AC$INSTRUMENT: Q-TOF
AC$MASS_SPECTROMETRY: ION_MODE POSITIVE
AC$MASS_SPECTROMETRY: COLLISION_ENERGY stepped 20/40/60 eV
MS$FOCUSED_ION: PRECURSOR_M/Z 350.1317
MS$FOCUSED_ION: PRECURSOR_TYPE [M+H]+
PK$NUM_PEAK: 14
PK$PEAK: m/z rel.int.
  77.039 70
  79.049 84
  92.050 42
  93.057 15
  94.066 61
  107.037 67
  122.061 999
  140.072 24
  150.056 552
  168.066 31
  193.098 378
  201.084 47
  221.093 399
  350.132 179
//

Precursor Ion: C17H18F2N3O3+
Fragments: 221.093 C11H13N2O3+, 201.084 C9H11F2N2O+, 94.066 C6H8N+, 92.050 C6H6N+
Formula: C17H17F2N3O3
Rdbe: 10
Groups: amide, methoxy, benzene ring, pyridine, aryl fluoride
Smiles: COc1cccc(CC(=O)N(C)CC(=O)Nc2cc(F)cc(F)c2)n1
